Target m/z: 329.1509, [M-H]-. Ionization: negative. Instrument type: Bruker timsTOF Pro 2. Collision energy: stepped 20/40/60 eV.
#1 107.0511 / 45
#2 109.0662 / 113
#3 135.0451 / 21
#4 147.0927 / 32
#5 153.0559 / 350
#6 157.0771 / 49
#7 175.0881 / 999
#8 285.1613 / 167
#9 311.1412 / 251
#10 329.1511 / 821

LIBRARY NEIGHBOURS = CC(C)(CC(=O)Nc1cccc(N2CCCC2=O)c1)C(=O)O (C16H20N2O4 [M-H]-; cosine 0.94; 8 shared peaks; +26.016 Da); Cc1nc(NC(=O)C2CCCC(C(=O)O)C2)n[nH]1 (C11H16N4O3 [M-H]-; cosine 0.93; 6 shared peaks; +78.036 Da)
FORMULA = C18H22N2O4
FRAGMENTS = 311.1412 C18H19N2O3-; 285.1613 C17H21N2O2-; 175.0881 C10H11N2O-; 153.0559 C8H9O3-; 109.0662 C7H9O-
SMILES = O=C(CC1(C(=O)O)CCCC1)Nc1cccc(N2CCCC2=O)c1
